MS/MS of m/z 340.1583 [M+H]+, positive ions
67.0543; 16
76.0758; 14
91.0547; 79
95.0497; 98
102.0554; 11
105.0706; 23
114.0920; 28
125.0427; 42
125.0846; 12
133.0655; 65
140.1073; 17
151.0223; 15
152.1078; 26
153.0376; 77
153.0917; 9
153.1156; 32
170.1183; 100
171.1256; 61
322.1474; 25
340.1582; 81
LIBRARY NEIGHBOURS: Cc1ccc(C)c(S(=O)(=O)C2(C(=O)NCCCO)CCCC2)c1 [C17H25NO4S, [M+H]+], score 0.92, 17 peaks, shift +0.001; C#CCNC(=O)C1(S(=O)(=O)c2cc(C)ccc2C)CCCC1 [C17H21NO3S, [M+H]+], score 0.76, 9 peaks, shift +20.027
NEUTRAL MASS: 339.1504
FORMULA: C17H25NO4S
FRAGMENTS: 171.1256 C9H17NO2+, 170.1183 C9H16NO2+, 153.1156 C9H15NO+, 153.0376 C8H9OS+, 133.0655 C9H9O+, 125.0427 C7H9S+, 95.0497 C6H7O+, 91.0547 C7H7+
GROUPS: amide; sulfone; alcohol; benzene ring
SMILES: Cc1ccc(C)c(S(=O)(=O)C2(C(=O)NC(C)CO)CCCC2)c1
NAME: 1-(2,5-dimethylbenzenesulfonyl)-N-(1-hydroxypropan-2-yl)cyclopentane-1-carboxamide
INSTRUMENT: Bruker timsTOF Pro 2
COLLISION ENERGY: stepped 20/40/60 eV
CCS: 176.3
